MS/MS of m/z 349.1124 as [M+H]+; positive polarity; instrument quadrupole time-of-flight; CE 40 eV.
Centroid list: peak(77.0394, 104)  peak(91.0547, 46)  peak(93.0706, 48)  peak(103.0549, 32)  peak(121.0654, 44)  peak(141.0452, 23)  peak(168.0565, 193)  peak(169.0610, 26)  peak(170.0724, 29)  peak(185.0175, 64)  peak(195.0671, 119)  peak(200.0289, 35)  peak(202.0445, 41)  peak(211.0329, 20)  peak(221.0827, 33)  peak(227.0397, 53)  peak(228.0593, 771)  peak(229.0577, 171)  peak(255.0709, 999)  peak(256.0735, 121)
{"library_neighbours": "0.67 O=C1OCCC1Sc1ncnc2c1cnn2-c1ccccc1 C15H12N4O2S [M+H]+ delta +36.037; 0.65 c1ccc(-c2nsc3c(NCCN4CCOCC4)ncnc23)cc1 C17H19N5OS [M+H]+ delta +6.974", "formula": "C19H16N4OS", "fragments": "255.0709 C13H11N4S+; 227.0397 C11H7N4S+; 195.0671 C11H7N4+; 121.0654 C8H9O+; 103.0549 C8H7+; 93.0706 C7H9+; 91.0547 C7H7+; 77.0394 C6H5+", "rdbe": "14", "smiles": "c1ccccc1OCCSc1ncnc2c1cnn2-c1ccccc1"}
